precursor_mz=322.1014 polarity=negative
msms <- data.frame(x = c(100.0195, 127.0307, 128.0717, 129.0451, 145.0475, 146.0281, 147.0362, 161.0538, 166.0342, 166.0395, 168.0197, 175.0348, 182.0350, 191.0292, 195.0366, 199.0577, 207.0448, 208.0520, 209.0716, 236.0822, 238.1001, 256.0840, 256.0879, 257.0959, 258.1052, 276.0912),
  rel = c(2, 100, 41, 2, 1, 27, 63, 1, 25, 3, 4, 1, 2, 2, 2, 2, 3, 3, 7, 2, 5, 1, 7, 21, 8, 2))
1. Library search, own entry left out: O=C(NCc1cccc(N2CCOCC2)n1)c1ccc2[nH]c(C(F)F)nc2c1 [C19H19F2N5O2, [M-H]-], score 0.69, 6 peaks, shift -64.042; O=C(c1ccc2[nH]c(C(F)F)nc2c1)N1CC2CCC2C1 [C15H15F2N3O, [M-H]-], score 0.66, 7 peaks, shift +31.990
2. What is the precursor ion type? [M-H]-
3. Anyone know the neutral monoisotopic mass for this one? 323.1081
4. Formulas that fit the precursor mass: C16H19FNO3P (+0.1 ppm), C15H15F2N3O3 (+1.6 ppm), C20H18ClNO (+3.0 ppm), C15H15F6N (-6.8 ppm); 56 CHNOPSFCl formulas within 10 ppm
5. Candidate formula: C15H15F2N3O3
6. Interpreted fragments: 258.1052 C14H13FN3O-, 256.0879 C14H11FN3O-, 209.0716 C13H9N2O-, 168.0197 C9H2N3O-, 166.0395 C10H4N3-, 147.0362 C8H4FN2-, 128.0717 C6H10NO2-, 127.0307 C8H3N2-
7. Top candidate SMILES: O=C(O)C1CCCCN1C(=O)c1ccc2[nH]c(C(F)F)nc2c1
8. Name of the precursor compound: 1-[2-(difluoromethyl)-1H-1,3-benzodiazole-5-carbonyl]piperidine-2-carboxylic acid
9. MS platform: Bruker timsTOF Pro 2
10. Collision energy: 60 eV
11. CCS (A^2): 172.9
